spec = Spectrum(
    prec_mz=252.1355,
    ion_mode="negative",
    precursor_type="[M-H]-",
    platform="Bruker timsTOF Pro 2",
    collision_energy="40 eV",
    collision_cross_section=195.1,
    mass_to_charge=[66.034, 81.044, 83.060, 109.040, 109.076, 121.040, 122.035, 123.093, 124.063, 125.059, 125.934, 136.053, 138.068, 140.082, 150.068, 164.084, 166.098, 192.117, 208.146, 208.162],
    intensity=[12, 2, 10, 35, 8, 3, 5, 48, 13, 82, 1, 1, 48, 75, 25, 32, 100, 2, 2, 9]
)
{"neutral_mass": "253.1426", "formula": "C12H19N3O3", "smiles": "CC(C)c1noc(N2CC(C)C(CC(=O)O)C2)n1"}
